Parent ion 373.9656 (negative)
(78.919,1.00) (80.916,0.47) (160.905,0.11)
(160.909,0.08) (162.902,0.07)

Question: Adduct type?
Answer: [M-H]-
Question: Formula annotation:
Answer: C12H14BrN3O2S2
Question: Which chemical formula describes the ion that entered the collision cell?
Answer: C12H13BrN3O2S2-
Question: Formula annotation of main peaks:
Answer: 160.905 C4H2BrS-, 78.919 Br-
Question: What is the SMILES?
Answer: n12ccnc1CCC(CNS(=O)(=O)c1sccc1Br)C2
Question: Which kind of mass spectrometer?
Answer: Bruker timsTOF Pro 2
Question: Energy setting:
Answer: 60 eV
Question: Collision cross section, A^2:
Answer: 172.9
